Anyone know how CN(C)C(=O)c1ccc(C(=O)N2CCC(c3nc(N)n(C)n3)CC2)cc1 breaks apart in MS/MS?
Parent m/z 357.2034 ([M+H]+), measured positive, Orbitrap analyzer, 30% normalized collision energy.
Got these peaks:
S, 30-100%: 176.071 [C10H10NO2+] | M, 5-30%: 146.096 [C10H12N+] 180.124 [C8H14N5+] 357.203 [C18H25N6O2+]
